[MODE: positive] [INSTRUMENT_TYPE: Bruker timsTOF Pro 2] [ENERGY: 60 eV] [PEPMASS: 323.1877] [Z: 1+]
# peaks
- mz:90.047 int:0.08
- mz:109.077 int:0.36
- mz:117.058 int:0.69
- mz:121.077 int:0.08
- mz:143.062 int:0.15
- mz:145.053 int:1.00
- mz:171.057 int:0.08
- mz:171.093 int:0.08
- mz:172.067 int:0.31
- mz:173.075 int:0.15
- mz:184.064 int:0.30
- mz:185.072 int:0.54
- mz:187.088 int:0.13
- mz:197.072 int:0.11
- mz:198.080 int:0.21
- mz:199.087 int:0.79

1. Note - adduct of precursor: [M+H]+
2. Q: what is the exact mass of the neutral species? 322.1794
3. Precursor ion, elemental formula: C19H23N4O+
4. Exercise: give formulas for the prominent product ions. 199.087 C12H11N2O+, 185.072 C11H9N2O+, 184.064 C11H8N2O+, 117.058 C8H7N+, 109.077 C6H9N2+
5. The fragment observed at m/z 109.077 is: C6H9N2+
6. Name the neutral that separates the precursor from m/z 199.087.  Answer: C7H12N2
7. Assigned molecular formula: C19H22N4O
8. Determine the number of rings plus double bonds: 11
9. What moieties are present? methoxy; aniline nitrogen; benzene ring; pyridine; piperidine; pyrazole
10. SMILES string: COc1cccc2c(N3CCC(c4ccnn4C)CC3)ccnc12
